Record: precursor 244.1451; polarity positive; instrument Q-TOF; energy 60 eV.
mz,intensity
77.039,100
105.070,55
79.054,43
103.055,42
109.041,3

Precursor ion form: [M+H]+. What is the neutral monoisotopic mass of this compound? 243.1372. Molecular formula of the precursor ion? C14H18N3O+. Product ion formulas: 105.070 C8H9+, 103.055 C8H7+, 79.054 C6H7+, 77.039 C6H5+. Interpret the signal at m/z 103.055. C8H7+. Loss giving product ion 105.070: C6H9N3O. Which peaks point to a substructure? 77.039 = phenyl. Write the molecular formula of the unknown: C14H17N3O. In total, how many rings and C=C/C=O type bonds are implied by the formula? 8. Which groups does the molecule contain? amide; benzene ring; pyrazole. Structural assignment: Cc1cc(C(=O)N(C)Cc2ccccc2C)[nH]n1.
